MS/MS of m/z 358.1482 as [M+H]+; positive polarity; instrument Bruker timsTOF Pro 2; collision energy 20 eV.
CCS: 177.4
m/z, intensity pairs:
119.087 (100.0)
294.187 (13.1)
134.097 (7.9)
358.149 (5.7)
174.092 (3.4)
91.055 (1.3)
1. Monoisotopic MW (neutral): 357.1399
2. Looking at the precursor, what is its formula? C20H24NO3S+
3. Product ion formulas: 174.092 C11H12NO+; 134.097 C9H12N+; 119.087 C9H11+
4. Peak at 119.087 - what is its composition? C9H11+
5. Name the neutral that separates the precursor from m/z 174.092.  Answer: C9H12O2S
6. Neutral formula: C20H23NO3S
7. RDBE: 10
8. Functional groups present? amide, benzene ring
9. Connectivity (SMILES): Cc1ccc(C)c(CS(=O)(=O)CC(=O)N2CCc3ccccc3C2)c1
